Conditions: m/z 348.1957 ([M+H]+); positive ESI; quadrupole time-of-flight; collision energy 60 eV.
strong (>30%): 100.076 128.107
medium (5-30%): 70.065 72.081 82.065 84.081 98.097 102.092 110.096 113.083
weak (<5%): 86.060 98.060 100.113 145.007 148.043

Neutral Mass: 347.1879
Fragments: 128.107 C7H14NO+; 100.076 C5H10NO+; 98.097 C6H12N+; 84.081 C5H10N+; 70.065 C4H8N+
Diagnostic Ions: 100.076 = methylene-morpholinium
Formula: C15H29N3O4S
Rdbe: 3
Smiles: CCN(CCN1CCOC(C)C1)CC(=O)NC1CCS(=O)(=O)C1
